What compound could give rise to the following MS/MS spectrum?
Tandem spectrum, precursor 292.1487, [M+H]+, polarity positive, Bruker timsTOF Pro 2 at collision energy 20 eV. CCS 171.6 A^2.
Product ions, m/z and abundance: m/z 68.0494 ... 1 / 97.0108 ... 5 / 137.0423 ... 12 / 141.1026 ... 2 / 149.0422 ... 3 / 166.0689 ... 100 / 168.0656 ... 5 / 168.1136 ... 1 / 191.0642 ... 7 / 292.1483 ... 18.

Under [M+H]+, neutral M equals 292.1487 - 1.0073 = 291.1414 Da.
10 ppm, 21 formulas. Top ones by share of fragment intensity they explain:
C12H22FN3O2S -0.9 ppm, 89%
C15H21N3OS +3.1 ppm, 96%
C8H18FN9S +8.4 ppm, 94%
Note: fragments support C15H21N3OS best. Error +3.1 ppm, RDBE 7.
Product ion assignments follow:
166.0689 C9H12NS+, loss of C6H10N2O
137.0423 C8H9S+, loss of C7H13N3O
97.0108 C5H5S+, loss of C10H17N3O
This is 5-tert-butyl-3-{[2-(thiophen-3-yl)pyrrolidin-1-yl]methyl}-1,2,4-oxadiazole (C15H21N3OS): CC(C)(C)c1nc(CN2CCCC2c2ccsc2)no1
